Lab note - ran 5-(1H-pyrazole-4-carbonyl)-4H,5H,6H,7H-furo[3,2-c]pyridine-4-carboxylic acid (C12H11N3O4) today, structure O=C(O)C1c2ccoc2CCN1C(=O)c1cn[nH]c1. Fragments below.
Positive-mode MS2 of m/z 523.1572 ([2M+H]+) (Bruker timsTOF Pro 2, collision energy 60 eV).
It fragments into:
- mz:95.024 ab:100
- mz:122.059 ab:88
- mz:140.045 ab:39
- mz:151.041 ab:22
- mz:168.066 ab:56
CCS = 218.1
